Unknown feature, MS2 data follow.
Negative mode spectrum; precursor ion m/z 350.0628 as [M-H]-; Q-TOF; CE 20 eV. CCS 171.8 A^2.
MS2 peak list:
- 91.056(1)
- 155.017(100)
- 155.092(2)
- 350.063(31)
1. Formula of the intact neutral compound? C17H18ClNO3S
2. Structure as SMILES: c1cc(C)ccc1S(=O)(=O)CCC(=O)Nc1cccc(Cl)c1C
